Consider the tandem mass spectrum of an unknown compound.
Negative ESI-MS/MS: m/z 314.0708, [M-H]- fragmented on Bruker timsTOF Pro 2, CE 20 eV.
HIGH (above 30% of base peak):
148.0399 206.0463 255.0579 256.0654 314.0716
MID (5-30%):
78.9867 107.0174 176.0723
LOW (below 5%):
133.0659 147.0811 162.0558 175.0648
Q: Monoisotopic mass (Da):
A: 315.0777
Q: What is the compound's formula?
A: C13H17NO6S
Q: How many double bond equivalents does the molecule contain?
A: 6
Q: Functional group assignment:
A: carboxylic acid; amide; benzene ring
Q: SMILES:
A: Cc1cc(OCC(=O)O)ccc1NC(=O)C(C)S(C)(=O)=O
